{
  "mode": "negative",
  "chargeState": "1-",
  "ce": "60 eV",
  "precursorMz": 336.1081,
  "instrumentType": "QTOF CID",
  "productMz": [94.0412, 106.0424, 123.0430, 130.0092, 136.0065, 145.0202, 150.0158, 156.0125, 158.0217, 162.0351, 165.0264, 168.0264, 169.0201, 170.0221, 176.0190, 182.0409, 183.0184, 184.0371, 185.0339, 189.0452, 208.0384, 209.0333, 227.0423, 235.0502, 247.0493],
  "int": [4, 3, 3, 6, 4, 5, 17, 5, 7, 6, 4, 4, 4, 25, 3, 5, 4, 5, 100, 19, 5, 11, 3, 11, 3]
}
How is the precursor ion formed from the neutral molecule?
[M-H]-
Candidate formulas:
C15H14F3N5O (+1.0 ppm), C8H21ClFN5O6 (-3.2 ppm), C15H17F2N5S (-5.6 ppm), C12H23N3O4S2 (+7.1 ppm); 61 CHNOPSFCl formulas within 10 ppm
Identify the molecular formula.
C15H14F3N5O
Which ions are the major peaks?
235.0502 C12H6F3N2-; 209.0333 C10H4F3N2-; 185.0339 C8H4F3N2-; 170.0221 C8H3F3N-; 150.0158 C8H2F2N-
Fragment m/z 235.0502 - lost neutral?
C3H7N3O
Groups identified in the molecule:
methoxy; aniline nitrogen; nitrile; benzene ring; pyrrolidine; trifluoromethyl
What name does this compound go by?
4-[(3S,4S)-3-methoxy-4-(1H-1,2,3-triazol-4-yl)pyrrolidin-1-yl]-2-(trifluoromethyl)benzonitrile
Structure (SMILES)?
C1C(OC)C(c2c[nH]nn2)CN1c1ccc(C#N)c(C(F)(F)F)c1
